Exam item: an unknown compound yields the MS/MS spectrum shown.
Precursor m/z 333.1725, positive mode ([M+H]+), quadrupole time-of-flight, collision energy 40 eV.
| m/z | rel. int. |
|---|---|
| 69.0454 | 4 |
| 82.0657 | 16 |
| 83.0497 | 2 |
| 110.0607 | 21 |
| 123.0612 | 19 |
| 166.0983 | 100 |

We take [M+H]+, so the intact neutral weighs 333.1725 - 1.0073 = 332.1652 Da.
Taking C17H21FN4O2 from the 41 candidates at 10 ppm (+1.1 ppm error, RDBE 9).
Taking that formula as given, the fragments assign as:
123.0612 C8H8F+, loss of C9H14N4O2
82.0657 C5H8N+, loss of C12H14FN3O2
69.0454 C3H5N2+, loss of C14H17FN2O2
Fragment-to-structure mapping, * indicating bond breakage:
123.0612 *Cc1ccc(C)c(F)c1
82.0657 *CN1CCC(*)C1
The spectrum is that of N-[(3-fluoro-4-methylphenyl)methyl]-2-[3-(3-methyl-1,2,4-oxadiazol-5-yl)pyrrolidin-1-yl]acetamide, C17H21FN4O2, SMILES Cc1noc(C2CCN(CC(=O)NCc3ccc(C)c(F)c3)C2)n1.
Spatial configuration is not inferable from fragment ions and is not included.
